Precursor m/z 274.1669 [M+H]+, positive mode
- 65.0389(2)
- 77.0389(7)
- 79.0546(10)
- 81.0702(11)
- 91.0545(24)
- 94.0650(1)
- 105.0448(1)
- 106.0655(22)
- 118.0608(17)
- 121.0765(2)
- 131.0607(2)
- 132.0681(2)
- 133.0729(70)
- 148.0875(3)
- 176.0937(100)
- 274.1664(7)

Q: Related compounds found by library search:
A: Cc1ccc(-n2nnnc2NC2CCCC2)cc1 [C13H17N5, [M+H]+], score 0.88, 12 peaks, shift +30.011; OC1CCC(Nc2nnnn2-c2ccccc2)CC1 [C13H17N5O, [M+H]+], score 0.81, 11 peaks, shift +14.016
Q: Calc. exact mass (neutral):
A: 273.1590
Q: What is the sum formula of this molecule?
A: C14H19N5O
Q: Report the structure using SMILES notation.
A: Cc1ccc(-n2nnnc2NC2CCC(O)CC2)cc1
Q: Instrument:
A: Bruker timsTOF Pro 2
Q: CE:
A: stepped 20/40/60 eV
Q: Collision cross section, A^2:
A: 169.7
